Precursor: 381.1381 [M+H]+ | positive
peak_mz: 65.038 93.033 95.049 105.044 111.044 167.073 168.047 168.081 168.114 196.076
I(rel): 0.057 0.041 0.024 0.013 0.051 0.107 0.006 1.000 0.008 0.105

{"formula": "C20H20N4O2S", "fragments": "196.076 C13H10NO+, 168.081 C12H10N+, 167.073 C12H9N+, 65.038 C5H5+", "groups": "carbamate, benzene ring, piperidine", "smiles": "O=C(Oc1nsnc1N1CCCCC1)N(c1ccccc1)c1ccccc1", "instrument": "Orbitrap ID-X", "collision_energy": "NCE 60%"}
